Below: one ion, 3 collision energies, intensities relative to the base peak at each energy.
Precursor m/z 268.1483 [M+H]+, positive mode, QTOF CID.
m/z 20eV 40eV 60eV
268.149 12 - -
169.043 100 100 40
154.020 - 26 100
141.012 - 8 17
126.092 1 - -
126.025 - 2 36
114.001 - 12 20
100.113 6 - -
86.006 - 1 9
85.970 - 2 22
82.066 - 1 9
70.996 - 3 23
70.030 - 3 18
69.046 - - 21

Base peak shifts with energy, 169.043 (C7H9N2OS+) first, then 154.020 (C6H6N2OS+) at the top of the ramp.
Main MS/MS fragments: 169.043 C7H9N2OS+; 154.020 C6H6N2OS+; 141.012 C5H5N2OS+; 126.025 C5H6N2S+; 70.030 C3H4NO+; 69.046 C3H5N2+. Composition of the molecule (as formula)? C13H21N3OS. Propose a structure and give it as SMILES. c1(CC)nc(C)c(NC(=O)N(CC)CC(=C)C)s1.
